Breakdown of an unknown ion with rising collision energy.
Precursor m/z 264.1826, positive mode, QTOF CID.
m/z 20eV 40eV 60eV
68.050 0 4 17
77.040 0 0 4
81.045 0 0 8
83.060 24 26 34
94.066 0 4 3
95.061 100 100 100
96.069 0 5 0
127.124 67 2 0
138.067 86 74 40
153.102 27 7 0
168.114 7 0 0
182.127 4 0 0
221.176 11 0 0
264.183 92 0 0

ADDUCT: [M+H]+
FRAGMENTS: 153.102 C8H13N2O+; 138.067 C6H8N3O+; 127.124 C7H15N2+; 95.061 C5H7N2+; 83.060 C4H7N2+; 68.050 C4H6N+
FORMULA: C13H21N5O
NAME: (3aR,6aS)-5-methyl-N-[(1-methyl-1H-imidazol-5-yl)methyl]-octahydropyrrolo[3,4-c]pyrrole-2-carboxamide
SMILES: CN1CC2CN(C(=O)NCc3cncn3C)CC2C1
